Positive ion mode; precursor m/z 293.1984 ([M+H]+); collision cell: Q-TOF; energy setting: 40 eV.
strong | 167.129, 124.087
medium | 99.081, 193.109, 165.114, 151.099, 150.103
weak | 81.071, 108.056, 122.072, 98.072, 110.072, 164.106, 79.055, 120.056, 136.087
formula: C15H24N4O2
smiles: Cc1cc(N2CCN(C(=O)C3CCCOC3C)CC2)n[nH]1
